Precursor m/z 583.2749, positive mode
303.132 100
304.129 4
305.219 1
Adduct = [2M+Na]+
Formula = C14H20N2O4
Fragments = 303.132 C14H20N2NaO4+
Instrument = Bruker timsTOF Pro 2
Collision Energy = 60 eV
Ccs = 251.4
